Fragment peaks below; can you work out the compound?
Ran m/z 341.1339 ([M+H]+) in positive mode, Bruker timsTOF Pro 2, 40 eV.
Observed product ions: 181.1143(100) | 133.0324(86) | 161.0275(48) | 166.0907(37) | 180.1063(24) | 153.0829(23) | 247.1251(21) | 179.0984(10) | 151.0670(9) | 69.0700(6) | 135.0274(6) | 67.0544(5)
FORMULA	C16H21FN2O3S
SMILES	CN1CCCN(C(=O)CC2CCS(=O)(=O)C2)c2cc(F)ccc21
NAME	3-[2-(8-fluoro-5-methyl-2,3,4,5-tetrahydro-1H-1,5-benzodiazepin-1-yl)-2-oxoethyl]-1lambda6-thiolane-1,1-dione
